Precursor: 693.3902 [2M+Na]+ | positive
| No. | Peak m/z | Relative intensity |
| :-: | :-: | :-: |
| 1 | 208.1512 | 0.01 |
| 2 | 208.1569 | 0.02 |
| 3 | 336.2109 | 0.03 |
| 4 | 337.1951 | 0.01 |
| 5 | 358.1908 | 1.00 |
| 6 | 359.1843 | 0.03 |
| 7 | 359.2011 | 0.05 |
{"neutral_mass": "335.1998", "formula": "C21H25N3O", "instrument": "Bruker timsTOF Pro 2", "collision_energy": "40 eV", "ccs": "257.8"}
